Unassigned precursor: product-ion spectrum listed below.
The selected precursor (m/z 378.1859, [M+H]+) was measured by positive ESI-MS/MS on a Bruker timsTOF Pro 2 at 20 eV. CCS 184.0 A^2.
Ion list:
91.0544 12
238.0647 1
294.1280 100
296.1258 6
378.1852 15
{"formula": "C19H27N3O3S", "smiles": "CCC(C)n1cnc(S(=O)(=O)N(Cc2ccccc2)C(CO)C2CC2)c1"}
